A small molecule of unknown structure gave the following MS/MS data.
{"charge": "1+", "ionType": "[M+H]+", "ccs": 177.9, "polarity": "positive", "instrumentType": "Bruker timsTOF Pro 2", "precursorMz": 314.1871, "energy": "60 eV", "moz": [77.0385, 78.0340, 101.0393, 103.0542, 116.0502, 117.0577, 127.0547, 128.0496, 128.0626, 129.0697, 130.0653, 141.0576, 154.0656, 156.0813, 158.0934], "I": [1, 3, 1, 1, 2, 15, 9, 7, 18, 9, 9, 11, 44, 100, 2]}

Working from [M+H]+: M = 314.1871 - 1.0073 = 313.1798 Da.
Considering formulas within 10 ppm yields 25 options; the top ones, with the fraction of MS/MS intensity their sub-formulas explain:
C9H25FN7O2P +2.2 ppm, 86%
C18H23N3O2 +2.5 ppm, 96%
C8H21F2N9O2 +3.8 ppm, 81%
C13H21F2N7 -9.0 ppm, 31%
Fragment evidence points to C18H23N3O2; deviation +2.5 ppm, 9 rings plus double bonds.
With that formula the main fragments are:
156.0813 C11H10N+, loss of C7H14N2O2
154.0656 C11H8N+, loss of C7H16N2O2
141.0576 C10H7N+, loss of C8H17N2O2
130.0653 C9H8N+, loss of C9H16N2O2
128.0496 C9H6N+, loss of C9H18N2O2
127.0547 C10H7+, loss of C8H17N3O2
117.0577 C8H7N+, loss of C10H17N2O2
78.0340 C5H4N+, loss of C13H20N2O2
The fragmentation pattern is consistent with Cc1cc(CN2CCCC(O)(CC(N)=O)C2)cc2cccnc12, formula C18H23N3O2.
